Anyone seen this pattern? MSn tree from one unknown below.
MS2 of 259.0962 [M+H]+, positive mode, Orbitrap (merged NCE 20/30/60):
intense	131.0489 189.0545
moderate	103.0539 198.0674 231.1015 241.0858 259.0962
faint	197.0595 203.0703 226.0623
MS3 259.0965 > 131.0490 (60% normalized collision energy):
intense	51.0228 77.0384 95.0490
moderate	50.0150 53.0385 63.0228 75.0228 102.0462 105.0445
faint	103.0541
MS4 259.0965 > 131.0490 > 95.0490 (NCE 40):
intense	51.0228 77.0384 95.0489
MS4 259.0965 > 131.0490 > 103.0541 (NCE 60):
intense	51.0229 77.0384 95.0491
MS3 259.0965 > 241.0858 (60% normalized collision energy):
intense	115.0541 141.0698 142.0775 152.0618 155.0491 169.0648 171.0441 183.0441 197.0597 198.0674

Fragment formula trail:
C15H15O4+ -(C6H8O3)-> C9H7O+ -(C3)-> C6H7O+
C15H15O4+ -(C6H8O3)-> C9H7O+ -(CO)-> C8H7+
C15H15O4+ -(H2O)-> C15H13O3+
Formula	C15H14O4
Np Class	Shikimates and Phenylpropanoids > Coumarins
Smiles	C=C(C)C(=O)Cc1c(OC)ccc2ccc(=O)oc12
Name	Murrayone
Main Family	Rutaceae
